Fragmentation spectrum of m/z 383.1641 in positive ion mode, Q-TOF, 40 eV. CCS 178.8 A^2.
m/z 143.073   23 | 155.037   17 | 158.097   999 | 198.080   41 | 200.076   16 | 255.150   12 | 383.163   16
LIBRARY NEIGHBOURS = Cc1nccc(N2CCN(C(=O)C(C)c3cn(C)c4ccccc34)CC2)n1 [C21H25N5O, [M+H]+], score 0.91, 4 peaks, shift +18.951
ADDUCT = [M+H]+
FORMULA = C21H23ClN4O
SMILES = CC(C(=O)N1CCN(c2ccncc2Cl)CC1)c1cn(C)c2ccccc12
